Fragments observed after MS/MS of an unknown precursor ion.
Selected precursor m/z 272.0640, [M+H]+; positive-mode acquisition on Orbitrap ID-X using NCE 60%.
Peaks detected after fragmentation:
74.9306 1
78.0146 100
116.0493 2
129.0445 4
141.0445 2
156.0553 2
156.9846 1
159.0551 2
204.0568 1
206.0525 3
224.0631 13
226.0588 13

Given [M+H]+, one obtains M = 272.0640 - 1.0073 = 271.0567 Da.
18 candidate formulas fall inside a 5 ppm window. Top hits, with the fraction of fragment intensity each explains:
C11H8F3N3O2 -0.5 ppm, 98%
C12H12F2NO2P -2.4 ppm, 93%
C6H9ClF3N7 +2.6 ppm, 89%
C14H7F2N3O +3.7 ppm, 89%
C8H9F4N3O3 -4.7 ppm, 89%
Checked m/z 129.0445 again - fits C8H5N2+ under C11H8F3N3O2, nothing fits under C12H12F2NO2P.
On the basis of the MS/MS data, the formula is C11H8F3N3O2 (-0.5 ppm; 8 rings and double bonds).
Fragment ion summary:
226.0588 C10H7F3N3+, loss of formic acid (or H2O + CO) (CH2O2)
224.0631 C10H8F2N3O+, loss of CHFO
129.0445 C8H5N2+, loss of C3H4F3NO2
Give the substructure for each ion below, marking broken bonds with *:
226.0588 *CNc1nc(C(F)(F)F)nc2ccccc12
129.0445 *c1nc(*)c2ccccc2n1
In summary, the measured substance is n1c(C(F)(F)F)nc2ccccc2c1NCC(=O)O, of composition C11H8F3N3O2.
